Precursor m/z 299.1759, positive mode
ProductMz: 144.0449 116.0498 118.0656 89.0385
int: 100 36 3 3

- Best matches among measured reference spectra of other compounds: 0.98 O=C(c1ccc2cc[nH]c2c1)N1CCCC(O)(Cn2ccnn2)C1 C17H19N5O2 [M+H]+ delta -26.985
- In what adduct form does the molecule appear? [M+H]+
- Possible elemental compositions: C18H22N2O2 (+1.7 ppm), C13H28FO4P (-7.7 ppm), C11H27FN4S2 (+8.4 ppm); 25 CHNOPSFCl formulas within 10 ppm
- From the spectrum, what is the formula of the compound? C18H22N2O2
- What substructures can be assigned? amide, pyridine
- Enter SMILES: O=C(NCC1CCOC2(CCC2)C1)c1cc2ccccn2c1
- Compound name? N-({5-oxaspiro[3.5]nonan-8-yl}methyl)indolizine-2-carboxamide
- Instrument: Bruker timsTOF Pro 2
- Collision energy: 40 eV
- Collision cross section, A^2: 171.3
